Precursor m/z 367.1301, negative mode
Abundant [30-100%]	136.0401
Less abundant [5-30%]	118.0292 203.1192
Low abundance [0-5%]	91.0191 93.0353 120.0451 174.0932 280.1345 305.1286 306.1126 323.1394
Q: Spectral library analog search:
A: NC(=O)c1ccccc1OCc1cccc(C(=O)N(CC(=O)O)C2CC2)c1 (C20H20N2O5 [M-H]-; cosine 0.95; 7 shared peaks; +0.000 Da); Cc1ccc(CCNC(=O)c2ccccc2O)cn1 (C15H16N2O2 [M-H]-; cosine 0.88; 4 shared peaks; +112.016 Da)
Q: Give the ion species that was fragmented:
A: [M-H]-
Q: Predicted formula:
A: C20H20N2O5
Q: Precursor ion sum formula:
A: C20H19N2O5-
Q: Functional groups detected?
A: carboxylic acid; amide; benzene ring; pyrrolidine
Q: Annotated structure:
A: C(Oc1ccccc1C(N)=O)c1cccc(C(=O)N2CCCC2C(=O)O)c1
Q: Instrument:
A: Bruker timsTOF Pro 2
Q: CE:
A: 40 eV
Q: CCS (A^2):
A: 183.9
